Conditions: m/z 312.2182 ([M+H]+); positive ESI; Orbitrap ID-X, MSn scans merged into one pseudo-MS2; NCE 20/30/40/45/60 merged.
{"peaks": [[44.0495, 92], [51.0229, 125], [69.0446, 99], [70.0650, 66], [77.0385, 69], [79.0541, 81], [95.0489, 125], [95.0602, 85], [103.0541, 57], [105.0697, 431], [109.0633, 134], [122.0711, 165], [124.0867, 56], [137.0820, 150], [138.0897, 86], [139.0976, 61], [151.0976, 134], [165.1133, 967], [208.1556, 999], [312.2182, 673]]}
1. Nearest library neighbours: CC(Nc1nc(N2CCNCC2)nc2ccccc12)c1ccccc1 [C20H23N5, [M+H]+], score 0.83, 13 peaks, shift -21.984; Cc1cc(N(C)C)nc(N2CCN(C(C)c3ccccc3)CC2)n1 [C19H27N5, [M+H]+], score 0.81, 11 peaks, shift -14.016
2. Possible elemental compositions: C18H25N5 (-0.2 ppm), C14H30FNO5 (+0.4 ppm), C17H29NO4 (+4.1 ppm); 6 CHNOPSFCl formulas within 5 ppm
3. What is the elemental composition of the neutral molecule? C18H25N5
4. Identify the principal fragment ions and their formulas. 208.1556 C10H18N5+, 165.1133 C8H13N4+, 151.0976 C7H11N4+, 137.0820 C6H9N4+, 122.0711 C6H8N3+, 109.0633 C5H7N3+, 105.0697 C8H9+, 51.0229 C4H3+
5. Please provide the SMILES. CC(c1ccccc1)N1CCN(c2ccc(N(C)C)nn2)CC1
